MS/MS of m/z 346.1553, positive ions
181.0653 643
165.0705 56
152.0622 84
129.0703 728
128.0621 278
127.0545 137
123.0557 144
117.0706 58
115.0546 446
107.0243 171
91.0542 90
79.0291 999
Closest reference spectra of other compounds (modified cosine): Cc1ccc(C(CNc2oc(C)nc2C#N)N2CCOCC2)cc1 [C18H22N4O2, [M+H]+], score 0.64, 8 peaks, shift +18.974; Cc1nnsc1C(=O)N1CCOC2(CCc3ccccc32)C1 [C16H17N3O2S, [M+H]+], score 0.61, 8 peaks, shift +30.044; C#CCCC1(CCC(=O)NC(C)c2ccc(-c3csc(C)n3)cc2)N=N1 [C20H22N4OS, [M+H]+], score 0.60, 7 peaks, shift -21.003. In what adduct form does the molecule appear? [M+H]+. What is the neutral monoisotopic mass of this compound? 345.1477. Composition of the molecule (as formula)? C21H19N3O2. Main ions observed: 181.0653 C13H9O+; 129.0703 C10H9+; 128.0621 C10H8+; 127.0545 C10H7+; 115.0546 C9H7+; 107.0243 C5H3N2O+; 91.0542 C7H7+; 79.0291 C4H3N2+. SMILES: O=C(c1cnccn1)N1CCC(c2cccc(Oc3ccccc3)c2)C1. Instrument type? Bruker timsTOF Pro 2. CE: 60 eV. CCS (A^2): 181.6.
